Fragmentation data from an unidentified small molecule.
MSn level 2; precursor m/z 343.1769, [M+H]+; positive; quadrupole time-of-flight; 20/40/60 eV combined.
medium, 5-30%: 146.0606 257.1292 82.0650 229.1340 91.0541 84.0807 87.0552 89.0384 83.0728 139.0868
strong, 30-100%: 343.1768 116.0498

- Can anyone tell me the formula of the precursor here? C18H23N4O3+
- Fragment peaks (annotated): 257.1292 C15H17N2O2+, 146.0606 C9H8NO+, 116.0498 C8H6N+
- Loss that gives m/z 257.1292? C3H6N2O
- Identify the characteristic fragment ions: 91.0541 = benzyl/tropylium; 84.0807 = tetrahydropyridinium (piperidine type)
- Composition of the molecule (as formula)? C18H22N4O3
- Structure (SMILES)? N#CCc1ccc(OCC(=O)N2CCC(N3CCNC3=O)CC2)cc1
- Putative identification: 2-(4-{2-oxo-2-[4-(2-oxoimidazolidin-1-yl)piperidin-1-yl]ethoxy}phenyl)acetonitrile
